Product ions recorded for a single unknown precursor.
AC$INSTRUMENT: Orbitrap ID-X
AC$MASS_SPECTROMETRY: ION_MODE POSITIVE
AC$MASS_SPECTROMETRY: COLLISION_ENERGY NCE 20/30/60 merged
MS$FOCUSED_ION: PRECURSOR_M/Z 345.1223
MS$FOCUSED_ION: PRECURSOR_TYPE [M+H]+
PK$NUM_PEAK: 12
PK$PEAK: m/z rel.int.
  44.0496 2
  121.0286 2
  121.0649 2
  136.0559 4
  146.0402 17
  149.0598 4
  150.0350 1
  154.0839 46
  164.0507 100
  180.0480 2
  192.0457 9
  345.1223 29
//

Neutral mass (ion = [M+H]+): 345.1223 - 1.0073 = 344.1150 Da.
formula_candidates=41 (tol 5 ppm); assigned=C16H16F4N2O2; error=+0.7 ppm; rdbe=8
Key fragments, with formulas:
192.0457 C10H7FNO2+, loss of C6H10F3N
164.0507 C9H7FNO+, loss of C7H10F3NO
154.0839 C6H11F3N+, loss of C10H6FNO2
146.0402 C9H5FN+, loss of C7H12F3NO2
136.0559 C8H7FN+, loss of C8H10F3NO2
Which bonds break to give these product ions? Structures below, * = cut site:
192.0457 *C(=O)CC1C(=O)Nc2ccc(F)cc21
164.0507 *CC1C(=O)Nc2ccc(F)cc21
154.0839 *N1CCCC(C(F)(F)F)C1
The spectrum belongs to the C16H16F4N2O2 compound C1(=O)Nc2ccc(F)cc2C1CC(=O)N1CCCC(C(F)(F)F)C1.
